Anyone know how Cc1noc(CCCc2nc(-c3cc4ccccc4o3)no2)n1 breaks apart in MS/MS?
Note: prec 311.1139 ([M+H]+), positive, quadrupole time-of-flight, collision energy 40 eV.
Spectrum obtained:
68.050: 17
69.034: 37
70.065: 8
80.050: 13
82.053: 25 (C4H6N2+)
82.065: 10
83.024: 53 (C3H3N2O+)
83.061: 12 (C4H7N2+)
84.045: 8
96.045: 17 (C5H6NO+)
97.028: 5
97.076: 48 (C5H9N2+)
99.057: 7 (C4H7N2O+)
125.071: 100 (C6H9N2O+)
153.066: 83
159.052: 20
CCS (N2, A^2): 168.7
